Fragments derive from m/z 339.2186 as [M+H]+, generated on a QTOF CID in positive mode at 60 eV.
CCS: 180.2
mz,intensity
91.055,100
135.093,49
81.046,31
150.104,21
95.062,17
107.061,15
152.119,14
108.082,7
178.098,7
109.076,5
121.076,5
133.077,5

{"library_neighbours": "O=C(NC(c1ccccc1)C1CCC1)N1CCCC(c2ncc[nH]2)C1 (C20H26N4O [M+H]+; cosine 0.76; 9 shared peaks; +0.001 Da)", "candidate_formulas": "C17H35FOS2 (0.0 ppm), C20H26N4O (+2.0 ppm), C16H34O5S (-4.1 ppm), C15H26F4N4 (+5.8 ppm); 25 CHNOPSFCl formulas within 10 ppm", "formula": "C20H26N4O", "fragments": "152.119 C8H14N3+; 150.104 C8H12N3+; 135.093 C8H11N2+; 108.082 C7H10N+; 107.061 C6H7N2+; 95.062 C5H7N2+; 91.055 C7H7+; 81.046 C4H5N2+", "diagnostic_ions": "91.055 = benzyl/tropylium", "name": "N-[cyclobutyl(phenyl)methyl]-4-(1H-pyrazol-5-yl)piperidine-1-carboxamide", "smiles": "O=C(NC(c1ccccc1)C1CCC1)N1CCC(c2ccn[nH]2)CC1"}
